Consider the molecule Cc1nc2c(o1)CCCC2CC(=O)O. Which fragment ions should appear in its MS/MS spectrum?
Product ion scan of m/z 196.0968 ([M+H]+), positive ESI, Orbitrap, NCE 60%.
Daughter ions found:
41.038 56 C3H5+
42.034 22
55.018 26 C3H3O+
65.038 185 C5H5+
67.054 999 C5H7+
81.069 20 C6H9+
86.003 54
95.049 337 C6H7O+
108.080 80 C7H10N+
136.075 629 C8H10NO+
